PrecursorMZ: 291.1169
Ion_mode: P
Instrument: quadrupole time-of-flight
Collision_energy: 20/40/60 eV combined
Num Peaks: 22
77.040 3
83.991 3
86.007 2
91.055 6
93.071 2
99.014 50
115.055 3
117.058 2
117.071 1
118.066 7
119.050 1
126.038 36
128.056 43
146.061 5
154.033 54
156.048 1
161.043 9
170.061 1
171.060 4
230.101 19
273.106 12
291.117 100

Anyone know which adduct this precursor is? [M+H]+. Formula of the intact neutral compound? C15H18N2O2S. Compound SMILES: CCCc1ncc(C(=O)NCc2ccccc2CO)s1. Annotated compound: N-{[2-(hydroxymethyl)phenyl]methyl}-2-propyl-1,3-thiazole-5-carboxamide.
